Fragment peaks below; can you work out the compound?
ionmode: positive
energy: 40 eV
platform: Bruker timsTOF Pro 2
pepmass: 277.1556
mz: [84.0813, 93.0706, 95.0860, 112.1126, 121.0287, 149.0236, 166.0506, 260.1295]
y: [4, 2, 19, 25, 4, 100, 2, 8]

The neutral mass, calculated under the [M+H]+ assumption, is 277.1556 - 1.0073 = 276.1483 Da.
10 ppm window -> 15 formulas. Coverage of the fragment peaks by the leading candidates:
C8H20N8OS +0.9 ppm, 100%
C15H20N2O3 +3.4 ppm, 100%
C13H22F2N2S +4.2 ppm, 98%
C10H21ClN6O +6.5 ppm, 100%
Candidate C15H20N2O3 preferred (+3.4 ppm, RDBE 7); candidates such as C8H20N8OS achieve the same coverage only with more heteroatom kinds.
With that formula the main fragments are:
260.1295 C15H18NO3+, loss of ammonia (H3N)
149.0236 C8H5O3+, loss of C7H16N2
121.0287 C7H5O2+, loss of C8H16N2O
112.1126 C7H14N+, loss of C8H7NO3
95.0860 C7H11+, loss of C8H10N2O3
84.0813 C5H10N+, loss of C10H11NO3; tetrahydropyridinium (piperidine type)
Putative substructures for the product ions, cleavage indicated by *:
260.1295 *C(C)C1CCCCN1C(=O)c1cccc2c1OCO2
149.0236 *C(=O)c1cccc2c1OCO2
121.0287 *c1cccc2c1OCO2
Record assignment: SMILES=NC(C)C1CCCCN1C(=O)c1cccc2c1OCO2; formula=C15H20N2O3
